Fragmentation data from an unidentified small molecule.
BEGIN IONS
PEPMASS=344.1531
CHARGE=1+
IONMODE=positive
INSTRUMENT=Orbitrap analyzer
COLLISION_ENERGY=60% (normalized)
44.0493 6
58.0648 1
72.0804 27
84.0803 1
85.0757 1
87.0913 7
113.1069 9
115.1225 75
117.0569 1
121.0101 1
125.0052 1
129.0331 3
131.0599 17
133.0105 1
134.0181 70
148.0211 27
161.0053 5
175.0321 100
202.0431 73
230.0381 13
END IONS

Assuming [M+H]+, what neutral mass results? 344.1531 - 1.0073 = 343.1458 Da.
There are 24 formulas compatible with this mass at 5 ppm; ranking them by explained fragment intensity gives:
C17H21N5OS -2.5 ppm, 100%
C11H20F3N5O4 -2.7 ppm, 79%
C12H24F2N3O4P -4.2 ppm, 71%
Fragments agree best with C17H21N5OS, which has 10 rings plus double bonds and a -2.5 ppm error.
Explaining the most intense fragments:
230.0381 C11H8N3OS+, loss of C6H14N2
202.0431 C10H8N3S+, loss of C7H14N2O
115.1225 C6H15N2+, loss of C11H7N3OS
113.1069 C6H13N2+, loss of C11H9N3OS
87.0913 C4H11N2+, loss of C13H11N3OS
72.0804 C4H10N+, loss of C13H12N4OS
44.0493 C2H6N+, loss of C15H16N4OS
These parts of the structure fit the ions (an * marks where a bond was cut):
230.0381 *C(c1ccccc1)c1sc2ncnn2c1O
115.1225 *N1CCN(CC)CC1
113.1069 *N1CCN(CC)CC1
87.0913 *N1CCN(*)CC1
Structure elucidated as CCN1CCN(C(c2ccccc2)c2sc3ncnn3c2O)CC1; its formula is C17H21N5OS.
